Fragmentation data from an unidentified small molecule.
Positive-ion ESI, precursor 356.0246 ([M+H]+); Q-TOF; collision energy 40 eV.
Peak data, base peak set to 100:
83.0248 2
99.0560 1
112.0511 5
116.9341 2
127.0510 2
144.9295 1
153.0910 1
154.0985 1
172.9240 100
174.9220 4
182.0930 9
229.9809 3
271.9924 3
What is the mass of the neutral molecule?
355.0168
Can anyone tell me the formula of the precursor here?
C13H15BrN3O4+
Peak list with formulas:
182.0930 C8H12N3O2+; 172.9240 C5H2BrO2+; 112.0511 C4H6N3O+
What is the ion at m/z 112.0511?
C4H6N3O+
Loss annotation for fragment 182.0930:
C5H3BrO2
Molecular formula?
C13H14BrN3O4
Degree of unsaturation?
8
Which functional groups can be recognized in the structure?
amide, morpholine, furan, aryl bromide
SMILES:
Cc1nnc(C2CN(C(=O)c3ccc(Br)o3)CC(C)O2)o1
